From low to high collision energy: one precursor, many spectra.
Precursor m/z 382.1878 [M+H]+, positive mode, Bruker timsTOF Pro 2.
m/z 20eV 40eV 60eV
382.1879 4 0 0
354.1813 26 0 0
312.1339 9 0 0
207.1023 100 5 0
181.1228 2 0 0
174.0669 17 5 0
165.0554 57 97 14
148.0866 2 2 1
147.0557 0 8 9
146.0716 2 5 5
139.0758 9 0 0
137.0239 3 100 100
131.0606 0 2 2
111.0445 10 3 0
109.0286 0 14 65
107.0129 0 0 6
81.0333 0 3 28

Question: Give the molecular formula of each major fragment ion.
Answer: 207.1023 C12H15O3+; 165.0554 C9H9O3+
Question: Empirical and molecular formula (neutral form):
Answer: C20H23N5O3
Question: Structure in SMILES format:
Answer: C(C)COc1ccc(C(=O)Nc2cc(-n3cnnn3)ccc2C)cc1OCC
